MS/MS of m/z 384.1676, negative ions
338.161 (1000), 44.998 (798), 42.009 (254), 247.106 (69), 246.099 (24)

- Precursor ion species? [M+HCOO]-
- Which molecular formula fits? C18H21N5O2
- Product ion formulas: 338.161 C18H20N5O2-
- Neutral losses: CH2O2 (formic acid from the adduct) to 338.161
- What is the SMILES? CCOc1cc(CNc2nnnn2C)ccc1OCc1ccccc1
- Which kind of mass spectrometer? Orbitrap ID-X
- Energy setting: NCE 20%
